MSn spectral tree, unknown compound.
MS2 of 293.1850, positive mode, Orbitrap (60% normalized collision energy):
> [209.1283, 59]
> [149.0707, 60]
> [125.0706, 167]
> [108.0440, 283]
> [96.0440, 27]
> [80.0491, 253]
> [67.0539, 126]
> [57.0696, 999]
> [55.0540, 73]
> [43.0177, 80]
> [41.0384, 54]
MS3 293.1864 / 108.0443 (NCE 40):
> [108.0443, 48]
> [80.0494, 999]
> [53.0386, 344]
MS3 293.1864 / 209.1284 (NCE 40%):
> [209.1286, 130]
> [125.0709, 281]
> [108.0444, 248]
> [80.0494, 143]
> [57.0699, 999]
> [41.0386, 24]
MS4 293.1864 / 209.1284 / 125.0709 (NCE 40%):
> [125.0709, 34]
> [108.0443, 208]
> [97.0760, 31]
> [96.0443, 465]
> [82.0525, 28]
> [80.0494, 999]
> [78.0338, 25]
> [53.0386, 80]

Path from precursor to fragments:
C16H25N2O3+, minus C10H19NO2 gives C6H6NO+
C16H25N2O3+, minus C5H8O gives C11H17N2O2+, minus C5H8O gives C6H9N2O+
adduct: [M+H]+
formula: C16H24N2O3
smiles: CC(C)(C)C(=O)NCc1ccnc(OC2CCOCC2)c1
